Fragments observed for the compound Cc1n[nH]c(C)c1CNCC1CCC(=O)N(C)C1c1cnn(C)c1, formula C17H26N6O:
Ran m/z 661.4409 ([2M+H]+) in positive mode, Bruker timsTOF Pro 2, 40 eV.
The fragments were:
109.0767	1.00 (C6H9N2+)
138.1034	0.04 (C7H12N3+)
194.1298	0.35 (C10H16N3O+)
206.1298	0.07 (C11H16N3O+)
223.1563	0.14 (C11H19N4O+)
331.2250	0.05 (C17H27N6O+)
Collision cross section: 261.5
